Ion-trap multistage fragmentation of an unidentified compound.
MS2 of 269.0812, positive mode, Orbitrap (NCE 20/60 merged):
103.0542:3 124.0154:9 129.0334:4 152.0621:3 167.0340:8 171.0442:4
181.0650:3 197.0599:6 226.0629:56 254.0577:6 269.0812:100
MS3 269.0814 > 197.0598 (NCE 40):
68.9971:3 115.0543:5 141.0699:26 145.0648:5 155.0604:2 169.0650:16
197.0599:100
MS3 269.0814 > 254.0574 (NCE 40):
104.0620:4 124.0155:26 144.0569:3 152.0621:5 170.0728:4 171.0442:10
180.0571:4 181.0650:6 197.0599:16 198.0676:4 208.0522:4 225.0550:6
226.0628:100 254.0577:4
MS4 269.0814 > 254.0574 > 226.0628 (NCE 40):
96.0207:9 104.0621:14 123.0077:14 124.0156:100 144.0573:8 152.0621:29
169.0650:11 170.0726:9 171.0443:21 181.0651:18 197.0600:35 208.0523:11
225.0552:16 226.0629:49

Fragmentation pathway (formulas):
C16H13O4+ -(CH3)-> C15H10O4+ -(CO)-> C14H10O3+
How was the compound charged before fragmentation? [M+H]+. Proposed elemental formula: C16H12O4. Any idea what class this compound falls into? Phenylpropanoids and polyketides > Flavonoids > O-methylated flavonoids. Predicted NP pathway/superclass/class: Shikimates and Phenylpropanoids > Flavonoids > Flavones. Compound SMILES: COc1cc(O)c2c(=O)cc(-c3ccccc3)oc2c1. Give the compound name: Tectochrysin.
